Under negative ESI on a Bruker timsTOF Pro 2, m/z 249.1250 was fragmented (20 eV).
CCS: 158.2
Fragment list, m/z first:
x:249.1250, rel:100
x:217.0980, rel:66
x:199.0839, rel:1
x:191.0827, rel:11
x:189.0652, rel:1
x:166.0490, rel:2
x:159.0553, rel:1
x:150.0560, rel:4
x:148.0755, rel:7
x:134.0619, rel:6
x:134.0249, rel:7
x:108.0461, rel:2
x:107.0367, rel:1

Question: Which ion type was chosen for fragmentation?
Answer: [M-H]-
Question: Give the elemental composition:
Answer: C13H18N2O3
Question: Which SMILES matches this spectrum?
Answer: COCCN(C(=O)c1ccc(C)[nH]c1=O)C1CC1
